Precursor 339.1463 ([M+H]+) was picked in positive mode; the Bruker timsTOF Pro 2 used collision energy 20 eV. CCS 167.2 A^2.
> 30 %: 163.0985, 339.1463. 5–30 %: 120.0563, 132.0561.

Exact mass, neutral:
338.1379
Molecular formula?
C18H18N4O3
Write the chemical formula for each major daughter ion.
163.0985 C8H11N4+, 132.0561 C7H6N3+, 120.0563 C6H6N3+
Top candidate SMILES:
CN(Cc1nnc2ccccn12)C(=O)CCc1ccc2c(c1)OCO2
